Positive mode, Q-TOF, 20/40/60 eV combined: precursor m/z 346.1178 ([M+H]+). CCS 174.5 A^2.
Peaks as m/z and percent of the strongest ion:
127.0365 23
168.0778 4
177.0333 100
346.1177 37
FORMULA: C15H15F4N3O2
GROUPS: lactam; tertiary amine; benzene ring; piperazine; trifluoromethyl; aryl fluoride
SMILES: O=C1NCC2CN(Cc3ccc(F)cc3C(F)(F)F)CCN2C1=O
NAME: 8-{[4-fluoro-2-(trifluoromethyl)phenyl]methyl}-octahydro-1H-[1,4]diazino[1,2-a]pyrazine-3,4-dione
